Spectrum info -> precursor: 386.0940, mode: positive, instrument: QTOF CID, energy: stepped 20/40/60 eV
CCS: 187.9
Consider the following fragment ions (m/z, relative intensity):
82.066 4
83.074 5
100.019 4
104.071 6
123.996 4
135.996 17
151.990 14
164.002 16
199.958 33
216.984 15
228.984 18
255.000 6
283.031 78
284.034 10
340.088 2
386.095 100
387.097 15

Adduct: [M+H]+
Neutral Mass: 385.0863
Fragments: 283.031 C12H12ClN2O2S+, 228.984 C8H6ClN2O2S+, 199.958 C7H3ClNO2S+
Formula: C16H20ClN3O4S
Rdbe: 8
Smiles: CCN(CC(=O)O)C1CCN(S(=O)(=O)c2ccc(Cl)cc2C#N)CC1
Name: 2-{[1-(4-chloro-2-cyanobenzenesulfonyl)piperidin-4-yl](ethyl)amino}acetic acid
